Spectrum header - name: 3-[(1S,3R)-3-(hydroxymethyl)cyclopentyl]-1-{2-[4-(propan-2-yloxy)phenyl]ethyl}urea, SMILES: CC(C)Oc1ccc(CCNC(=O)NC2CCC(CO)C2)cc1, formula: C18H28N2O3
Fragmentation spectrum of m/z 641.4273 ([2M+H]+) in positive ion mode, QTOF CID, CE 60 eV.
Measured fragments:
mz=79.055 int=2 [C6H7+]
mz=81.071 int=14 [C6H9+]
mz=98.098 int=3 [C6H12N+]
mz=116.108 int=100 [C6H14NO+]
mz=121.065 int=26 [C8H9O+]
mz=163.112 int=45 [C11H15O+]
mz=164.072 int=5 [C9H10NO2+]
mz=180.139 int=5 [C11H18NO+]
mz=206.118 int=8 [C12H16NO2+]
mz=303.207 int=3 [C18H27N2O2+]
mz=321.218 int=3 [C18H29N2O3+]
